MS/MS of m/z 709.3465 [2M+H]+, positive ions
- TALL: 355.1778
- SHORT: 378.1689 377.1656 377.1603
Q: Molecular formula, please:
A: C19H22N4O3
Q: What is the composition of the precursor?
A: C38H45N8O6+
Q: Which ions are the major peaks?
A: 355.1778 C19H23N4O3+
Q: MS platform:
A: Bruker timsTOF Pro 2
Q: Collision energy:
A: 20 eV
Q: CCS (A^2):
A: 248.2
